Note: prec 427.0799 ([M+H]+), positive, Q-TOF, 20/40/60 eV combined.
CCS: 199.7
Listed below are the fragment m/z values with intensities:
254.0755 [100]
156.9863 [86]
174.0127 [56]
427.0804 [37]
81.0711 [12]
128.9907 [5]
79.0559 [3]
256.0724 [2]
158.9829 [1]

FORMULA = C20H18Cl2F2N2O2
NAME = 2-chloro-N-[4-(2-chloro-4-fluorobenzamido)cyclohexyl]-4-fluorobenzamide
SMILES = Clc1cc(F)ccc1C(=O)NC1CCC(NC(=O)c2ccc(F)cc2Cl)CC1
